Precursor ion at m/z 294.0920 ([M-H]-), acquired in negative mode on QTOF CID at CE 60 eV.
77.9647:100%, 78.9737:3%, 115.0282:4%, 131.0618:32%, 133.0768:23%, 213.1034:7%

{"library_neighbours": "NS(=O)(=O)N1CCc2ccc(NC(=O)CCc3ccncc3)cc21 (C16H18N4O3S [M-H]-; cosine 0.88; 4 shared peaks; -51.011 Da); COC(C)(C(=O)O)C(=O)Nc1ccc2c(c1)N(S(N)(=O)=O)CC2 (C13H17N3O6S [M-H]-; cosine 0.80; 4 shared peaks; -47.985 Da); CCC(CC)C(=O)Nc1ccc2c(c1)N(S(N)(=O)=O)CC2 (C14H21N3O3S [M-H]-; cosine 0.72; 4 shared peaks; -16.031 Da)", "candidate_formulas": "C13H17N3O3S (+0.7 ppm), C8H18ClN7OS (+3.6 ppm), C10H15F6NO2 (-4.8 ppm); 36 CHNOPSFCl formulas within 10 ppm", "formula": "C13H17N3O3S", "rdbe": "7", "name": "2-methyl-N-(1-sulfamoyl-2,3-dihydro-1H-indol-6-yl)cyclopropane-1-carboxamide", "smiles": "CC1CC1C(=O)Nc1ccc2c(c1)N(S(N)(=O)=O)CC2"}
